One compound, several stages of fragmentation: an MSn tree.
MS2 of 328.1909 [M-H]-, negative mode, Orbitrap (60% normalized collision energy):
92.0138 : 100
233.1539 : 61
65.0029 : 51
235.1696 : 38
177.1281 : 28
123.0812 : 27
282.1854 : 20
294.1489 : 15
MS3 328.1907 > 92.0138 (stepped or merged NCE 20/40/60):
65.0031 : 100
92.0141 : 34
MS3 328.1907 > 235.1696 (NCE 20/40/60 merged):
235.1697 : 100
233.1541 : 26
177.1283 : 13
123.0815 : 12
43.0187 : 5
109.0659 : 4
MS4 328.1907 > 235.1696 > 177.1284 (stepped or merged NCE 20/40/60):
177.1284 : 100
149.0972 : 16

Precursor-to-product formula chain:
C20H26NO3- -(C15H24O2)-> C5H2NO-
C20H26NO3- -(C5H3NO)-> C15H23O2- -(C3H6O)-> C12H17O-
Q: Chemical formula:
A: C20H27NO3
Q: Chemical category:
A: Estrane steroids
Q: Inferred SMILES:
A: CC12CCC3C(CCC45OC4C(O)=C(C#N)CC35C)C1CCC2O
Q: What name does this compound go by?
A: Trilostane
